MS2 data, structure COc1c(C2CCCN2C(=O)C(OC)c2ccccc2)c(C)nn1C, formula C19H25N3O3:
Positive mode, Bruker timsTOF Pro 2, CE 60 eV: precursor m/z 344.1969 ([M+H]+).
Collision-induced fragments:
dominant [>30%]: m/z 121.066 [C8H9O+], 91.055 [C7H7+], 77.039 [C6H5+]
intermediate [5-30%]: m/z 199.087, 123.056 [C6H7N2O+], 105.035 [C7H5O+], 149.072 [C8H9N2O+], 93.071 [C7H9+], 124.064 [C6H8N2O+]
minor [<5%]: m/z 111.056 [C5H7N2O+], 139.087 [C7H11N2O+], 127.087 [C6H11N2O+], 128.063, 153.104 [C8H13N2O+], 106.066 [C7H8N+], 112.063 [C5H8N2O+]
Collision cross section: 181.1
